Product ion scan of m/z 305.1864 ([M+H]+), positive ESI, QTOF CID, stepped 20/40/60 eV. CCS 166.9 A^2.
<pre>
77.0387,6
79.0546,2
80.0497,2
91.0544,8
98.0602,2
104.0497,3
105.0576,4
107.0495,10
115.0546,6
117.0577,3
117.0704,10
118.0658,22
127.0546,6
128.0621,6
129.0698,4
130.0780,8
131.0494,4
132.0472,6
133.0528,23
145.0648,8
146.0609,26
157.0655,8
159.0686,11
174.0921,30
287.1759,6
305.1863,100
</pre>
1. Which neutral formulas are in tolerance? C17H24N2O3 (+1.4 ppm), C16H29ClO3 (-4.6 ppm), C11H25N6O2P (+4.8 ppm), C14H28N2O3S (-9.7 ppm); 15 CHNOPSFCl formulas within 10 ppm
2. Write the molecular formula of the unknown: C17H24N2O3
3. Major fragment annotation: 174.0921 C11H12NO+; 159.0686 C10H9NO+; 146.0609 C9H8NO+; 133.0528 C8H7NO+; 118.0658 C8H8N+
4. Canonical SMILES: C1(CO)CC(OC)CN1Cc1cccc(OCCCC#N)c1
